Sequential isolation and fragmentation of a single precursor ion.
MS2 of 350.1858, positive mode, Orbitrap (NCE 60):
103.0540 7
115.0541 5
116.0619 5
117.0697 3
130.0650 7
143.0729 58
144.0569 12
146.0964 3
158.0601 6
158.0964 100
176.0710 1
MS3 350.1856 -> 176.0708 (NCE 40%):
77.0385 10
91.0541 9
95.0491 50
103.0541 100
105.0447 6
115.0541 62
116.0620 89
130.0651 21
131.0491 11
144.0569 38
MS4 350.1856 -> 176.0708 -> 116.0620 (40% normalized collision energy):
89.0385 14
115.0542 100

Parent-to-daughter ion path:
C21H24N3O2+ -(C11H14N2)-> C10H10NO2+ -(CH2NO2)-> C9H8+
Precursor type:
[M+H]+
Candidate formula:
C21H23N3O2
Name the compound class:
Organoheterocyclic compounds > Indoles and derivatives > Tryptamines and derivatives
2D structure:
Cc1[nH]c2ccccc2c1CCNCc1ccc(C=CC(=O)NO)cc1
What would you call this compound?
Panobinostat
